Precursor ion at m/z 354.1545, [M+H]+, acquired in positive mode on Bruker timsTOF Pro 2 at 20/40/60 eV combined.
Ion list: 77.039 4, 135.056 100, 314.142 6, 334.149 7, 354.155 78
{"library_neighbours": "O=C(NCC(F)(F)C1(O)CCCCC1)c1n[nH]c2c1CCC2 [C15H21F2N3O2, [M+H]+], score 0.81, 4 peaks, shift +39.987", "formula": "C16H18F3N5O", "precursor_ion": "C16H19F3N5O+", "neutral_losses": "FH (hydrogen fluoride) to 334.149", "smiles": "O=C(c1cc2n(n1)CCC2)N1CCCC(c2ncc(C(F)(F)F)[nH]2)C1", "name": "1-{4H,5H,6H-pyrrolo[1,2-b]pyrazole-2-carbonyl}-3-[5-(trifluoromethyl)-1H-imidazol-2-yl]piperidine"}
